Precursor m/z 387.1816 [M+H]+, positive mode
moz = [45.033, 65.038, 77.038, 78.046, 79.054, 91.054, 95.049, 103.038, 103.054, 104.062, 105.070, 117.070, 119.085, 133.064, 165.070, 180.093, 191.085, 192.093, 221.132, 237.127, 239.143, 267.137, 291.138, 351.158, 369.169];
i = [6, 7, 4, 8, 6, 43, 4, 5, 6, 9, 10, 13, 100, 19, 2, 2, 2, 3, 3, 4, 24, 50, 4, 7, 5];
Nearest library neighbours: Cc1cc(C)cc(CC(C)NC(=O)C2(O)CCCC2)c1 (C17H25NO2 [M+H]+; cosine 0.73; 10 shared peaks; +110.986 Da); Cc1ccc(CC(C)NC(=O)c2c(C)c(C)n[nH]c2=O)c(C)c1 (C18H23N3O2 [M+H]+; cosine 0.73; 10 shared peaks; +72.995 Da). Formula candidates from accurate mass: C16H32Cl2N2O4 (+1.1 ppm), C15H32ClN2O5P (+1.5 ppm), C13H28F2N6OS2 (+2.4 ppm), C22H26O6 (+3.6 ppm); 49 CHNOPSFCl formulas within 5 ppm. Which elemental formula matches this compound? C22H26O6. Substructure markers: 91.054 = benzyl/tropylium. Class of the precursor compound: Organoheterocyclic compounds / Isocoumarans. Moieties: alcohol, benzene ring. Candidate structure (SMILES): CCc1ccc(Cc2ccc3c(c2)C2(OC3)OC(CO)C(O)C(O)C2O)cc1. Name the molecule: Tofogliflozin. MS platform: Orbitrap ID-X, MSn scans merged into one pseudo-MS2. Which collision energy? NCE 15/20/40/60 merged.
